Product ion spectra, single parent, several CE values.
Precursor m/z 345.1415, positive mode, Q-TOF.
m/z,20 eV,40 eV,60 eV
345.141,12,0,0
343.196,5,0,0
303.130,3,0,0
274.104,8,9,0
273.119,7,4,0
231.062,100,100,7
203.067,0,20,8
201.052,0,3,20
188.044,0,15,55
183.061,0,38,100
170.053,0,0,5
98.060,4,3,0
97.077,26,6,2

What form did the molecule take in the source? [M+H]+. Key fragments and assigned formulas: 231.062 C14H9F2O+, 203.067 C13H9F2+, 201.052 C13H7F2+, 188.044 C12H6F2+, 97.077 C5H9N2+. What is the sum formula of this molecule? C19H18F2N2O2. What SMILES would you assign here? Cc1cc(F)ccc1-c1ccc(C(=O)N2CCNC(=O)CC2)cc1F.
